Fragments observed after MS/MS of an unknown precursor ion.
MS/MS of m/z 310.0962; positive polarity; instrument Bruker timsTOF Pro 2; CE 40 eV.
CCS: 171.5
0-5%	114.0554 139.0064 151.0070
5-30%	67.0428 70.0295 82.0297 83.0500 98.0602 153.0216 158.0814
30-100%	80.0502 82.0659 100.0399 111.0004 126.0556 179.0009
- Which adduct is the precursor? [M+H]+
- Monoisotopic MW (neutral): 309.0880
- Formula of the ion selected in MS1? C14H17ClN3O3+
- Which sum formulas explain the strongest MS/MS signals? 179.0009 C8H4ClN2O+; 153.0216 C7H6ClN2+; 111.0004 C6H4Cl+; 98.0602 C5H8NO+; 83.0500 C5H7O+; 82.0659 C5H8N+; 80.0502 C5H6N+; 67.0428 C4H5N+
- Fragment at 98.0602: C5H8NO+
- What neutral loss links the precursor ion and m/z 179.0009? C6H13NO2
- Which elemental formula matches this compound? C14H16ClN3O3
- How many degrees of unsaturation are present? 8
- Please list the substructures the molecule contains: alcohol, methoxy, aniline nitrogen, benzene ring, pyrrolidine, aryl chloride
- Proposed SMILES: OCC1CC(OC)CN1c1nc(-c2cccc(Cl)c2)no1
